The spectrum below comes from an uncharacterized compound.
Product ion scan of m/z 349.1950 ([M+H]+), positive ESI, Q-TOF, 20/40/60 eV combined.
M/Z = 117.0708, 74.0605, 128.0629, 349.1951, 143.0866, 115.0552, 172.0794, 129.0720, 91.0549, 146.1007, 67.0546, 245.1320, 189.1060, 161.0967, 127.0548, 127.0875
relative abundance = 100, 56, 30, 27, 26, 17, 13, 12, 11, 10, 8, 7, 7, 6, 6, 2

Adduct [M+H]+ -> M = 349.1950 - 1.0073 = 348.1877 Da
10 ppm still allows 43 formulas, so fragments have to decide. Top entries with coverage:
C19H28N2O2S +1.6 ppm, 100%
C19H25FN2O3 +8.0 ppm, 97%
C15H24N8S +9.4 ppm, 99%
m/z 127.0875: C6H11N2O+ (C19H28N2O2S); unassigned (C15H24N8S).
C19H28N2O2S is favoured by the fragmentation data (+1.6 ppm; RDBE 7).
Observed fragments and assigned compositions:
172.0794 C8H14NOS+, loss of C11H15NO
143.0866 C11H11+, loss of C8H18N2O2S
128.0629 C10H8+, loss of C9H21N2O2S
117.0708 C9H9+, loss of C10H20N2O2S
115.0552 C9H7+, loss of C10H22N2O2S
91.0549 C7H7+, loss of C12H22N2O2S; benzyl/tropylium
74.0605 C3H8NO+, loss of C16H21NOS
Hence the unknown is CCSC1CCC(NC(=O)NC2CCOC(c3ccccc3)C2)C1, corresponding to C19H28N2O2S.
